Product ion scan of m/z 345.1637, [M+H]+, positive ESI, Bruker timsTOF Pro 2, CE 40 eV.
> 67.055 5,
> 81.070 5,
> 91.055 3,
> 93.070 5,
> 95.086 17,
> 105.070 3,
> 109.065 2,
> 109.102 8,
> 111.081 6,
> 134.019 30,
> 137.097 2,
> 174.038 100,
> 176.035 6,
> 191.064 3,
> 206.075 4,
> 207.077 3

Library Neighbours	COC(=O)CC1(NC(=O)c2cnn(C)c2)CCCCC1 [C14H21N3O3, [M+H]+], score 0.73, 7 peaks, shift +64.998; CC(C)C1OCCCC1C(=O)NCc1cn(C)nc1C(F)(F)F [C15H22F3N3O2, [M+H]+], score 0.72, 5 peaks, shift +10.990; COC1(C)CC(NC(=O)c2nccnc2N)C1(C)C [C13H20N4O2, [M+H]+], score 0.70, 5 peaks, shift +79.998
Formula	C19H24N2O2S
Smiles	CCC1CC(CC(=O)NCc2nc(-c3ccccc3)cs2)CCO1
